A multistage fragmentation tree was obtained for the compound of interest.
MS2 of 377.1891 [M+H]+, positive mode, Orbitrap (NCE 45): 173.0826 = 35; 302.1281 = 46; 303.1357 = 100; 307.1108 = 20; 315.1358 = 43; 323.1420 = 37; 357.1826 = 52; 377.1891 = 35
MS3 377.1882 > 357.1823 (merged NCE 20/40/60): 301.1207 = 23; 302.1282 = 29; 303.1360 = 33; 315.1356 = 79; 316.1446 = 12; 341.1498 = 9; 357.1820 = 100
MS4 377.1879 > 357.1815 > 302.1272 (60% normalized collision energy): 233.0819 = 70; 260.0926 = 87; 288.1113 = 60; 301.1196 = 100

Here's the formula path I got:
C21H22FN6+ -(FH)-> C21H21N6+ -(C4H7)-> C17H14N6+
Formula: C21H21FN6
Smiles: Cc1c(F)c(Nc2ccc(-c3cn(C)cn3)cn2)cc2c1ncn2CC1CC1
